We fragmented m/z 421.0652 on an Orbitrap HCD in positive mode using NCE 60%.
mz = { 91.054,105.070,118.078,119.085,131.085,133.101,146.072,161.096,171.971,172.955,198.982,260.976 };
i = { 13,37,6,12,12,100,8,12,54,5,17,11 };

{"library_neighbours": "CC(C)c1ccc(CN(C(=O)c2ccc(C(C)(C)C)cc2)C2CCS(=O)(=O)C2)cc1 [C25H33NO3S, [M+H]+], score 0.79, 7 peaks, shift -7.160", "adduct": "[M+H]+", "candidate_formulas": "C19H18Cl2N4OS (+0.2 ppm), C15H16ClF2N4O4P (+3.2 ppm), C10H18Cl2N6O8 (+3.8 ppm); 156 CHNOPSFCl formulas within 5 ppm", "formula": "C19H18Cl2N4OS", "fragments": "133.101 C10H13+; 131.085 C10H11+; 105.070 C8H9+", "smiles": "Cc1cc(C)c(C(=O)CSc2nnc(-c3ccc(Cl)cc3Cl)n2N)c(C)c1"}
